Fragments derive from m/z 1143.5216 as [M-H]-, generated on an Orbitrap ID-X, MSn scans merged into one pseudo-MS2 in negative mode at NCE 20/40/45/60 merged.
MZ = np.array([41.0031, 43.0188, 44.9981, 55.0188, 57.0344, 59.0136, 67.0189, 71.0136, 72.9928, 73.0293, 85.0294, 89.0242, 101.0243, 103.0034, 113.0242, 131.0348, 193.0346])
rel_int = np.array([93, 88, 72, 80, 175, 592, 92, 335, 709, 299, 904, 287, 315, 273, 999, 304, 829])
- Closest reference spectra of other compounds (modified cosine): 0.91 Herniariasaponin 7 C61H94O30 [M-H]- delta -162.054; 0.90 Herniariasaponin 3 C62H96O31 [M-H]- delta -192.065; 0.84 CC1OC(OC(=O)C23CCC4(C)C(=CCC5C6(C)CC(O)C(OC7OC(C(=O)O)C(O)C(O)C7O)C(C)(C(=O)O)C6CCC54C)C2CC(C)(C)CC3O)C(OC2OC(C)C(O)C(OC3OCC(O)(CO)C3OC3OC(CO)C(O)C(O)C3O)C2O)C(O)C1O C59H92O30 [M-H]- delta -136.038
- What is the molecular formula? C55H84O25
- Which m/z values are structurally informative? 113.0242 = hexuronic-acid or hexose ring fragment; 59.0136 = acetate or sugar cross-ring ion
- Name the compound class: Prenol lipids / Terpene glycosides
- Structural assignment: CC(=O)OC1C(C)OC(OC(=O)C23CCC(C)(C)CC2C2=CCC4C5(C)CC(O)C(OC6OC(C(=O)O)C(O)C(O)C6O)C(C)(C(=O)O)C5CCC4(C)C2(C)CC3)C(OC2OC(C)C(O)C(O)C2O)C1OC1OCC(O)(CO)C1O
